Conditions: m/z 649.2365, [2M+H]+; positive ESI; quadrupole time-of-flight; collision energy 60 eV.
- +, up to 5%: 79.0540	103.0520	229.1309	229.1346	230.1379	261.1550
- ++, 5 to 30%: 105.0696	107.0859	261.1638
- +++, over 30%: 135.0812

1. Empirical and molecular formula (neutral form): C15H20N2O4S
2. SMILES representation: S(=O)(=O)(Cc1nnc(C(C)C)o1)Cc1cc(C)ccc1OC
